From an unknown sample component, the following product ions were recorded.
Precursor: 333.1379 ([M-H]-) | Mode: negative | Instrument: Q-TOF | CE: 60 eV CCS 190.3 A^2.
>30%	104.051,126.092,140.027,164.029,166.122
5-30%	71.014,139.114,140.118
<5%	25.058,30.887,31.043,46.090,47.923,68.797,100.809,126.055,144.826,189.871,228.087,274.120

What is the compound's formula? C18H23ClN2O2
Tentative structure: Cc1ccc(Cl)c(NC(=O)C2CN(C(=O)C3CCCCC3)C2)c1
